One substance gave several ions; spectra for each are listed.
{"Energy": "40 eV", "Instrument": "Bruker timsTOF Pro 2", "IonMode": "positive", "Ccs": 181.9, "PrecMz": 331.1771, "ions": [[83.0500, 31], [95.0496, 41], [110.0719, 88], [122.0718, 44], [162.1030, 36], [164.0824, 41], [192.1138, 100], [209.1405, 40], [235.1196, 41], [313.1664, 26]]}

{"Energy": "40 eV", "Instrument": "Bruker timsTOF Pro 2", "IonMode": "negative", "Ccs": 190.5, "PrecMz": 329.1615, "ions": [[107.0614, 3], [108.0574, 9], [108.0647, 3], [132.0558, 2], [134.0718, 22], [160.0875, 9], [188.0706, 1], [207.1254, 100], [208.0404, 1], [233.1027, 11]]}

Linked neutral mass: 330.1698 from 331.1771 as [M+H]+; 330.1688 from 329.1615 as [M-H]-
Formula	C17H22N4O3
Fragments	from the [M+H]+ precursor, 235.1196 C11H15N4O2+; 192.1138 C10H14N3O+; 122.0718 C6H8N3+; 110.0719 C5H8N3+; 95.0496 C6H7O+
Smiles	c1(C)ccoc1CC(=O)NC1CCOCC1Nc1ccnc(C)n1
